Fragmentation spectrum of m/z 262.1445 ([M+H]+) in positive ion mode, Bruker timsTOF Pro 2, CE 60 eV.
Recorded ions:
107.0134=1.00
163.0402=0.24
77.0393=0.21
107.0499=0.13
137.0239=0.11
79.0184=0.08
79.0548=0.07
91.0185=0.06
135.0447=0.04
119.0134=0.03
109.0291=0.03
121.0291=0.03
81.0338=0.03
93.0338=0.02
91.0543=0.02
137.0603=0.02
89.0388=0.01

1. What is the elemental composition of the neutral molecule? C15H19NO3
2. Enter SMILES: CCC1(CNC(=O)c2cccc3c2OCCO3)CC1
